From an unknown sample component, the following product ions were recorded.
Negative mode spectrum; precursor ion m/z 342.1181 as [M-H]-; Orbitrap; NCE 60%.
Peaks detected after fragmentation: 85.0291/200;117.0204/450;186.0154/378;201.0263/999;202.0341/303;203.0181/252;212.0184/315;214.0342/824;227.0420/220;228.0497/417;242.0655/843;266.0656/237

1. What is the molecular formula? C14H16F3N5O2
2. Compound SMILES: FC(F)(F)c1nc(N2CCOC3(CCCOC3)C2)c2[nH]cnc2n1
